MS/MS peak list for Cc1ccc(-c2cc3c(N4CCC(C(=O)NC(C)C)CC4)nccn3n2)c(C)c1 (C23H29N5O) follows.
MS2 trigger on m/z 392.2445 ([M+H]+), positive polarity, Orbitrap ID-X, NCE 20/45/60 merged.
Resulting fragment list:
big peaks (> 30 %):
392.2442 [C23H30N5O+]	333.1705 [C20H21N4O+]	305.1758 [C19H21N4+]	251.1291 [C15H15N4+]
mid-size peaks (5–30 %):
277.1452 [C17H17N4+]	120.0552 [C6H6N3+]
small peaks (≤ 5 %):
332.1866 [C20H22N5+]	146.0709
